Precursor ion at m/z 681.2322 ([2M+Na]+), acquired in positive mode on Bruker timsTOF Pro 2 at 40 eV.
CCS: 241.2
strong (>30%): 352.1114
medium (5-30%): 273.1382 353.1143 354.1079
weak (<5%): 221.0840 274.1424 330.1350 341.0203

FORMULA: C14H20FN3O3S
PRECURSOR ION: C28H40F2N6NaO6S2+
RDBE: 6
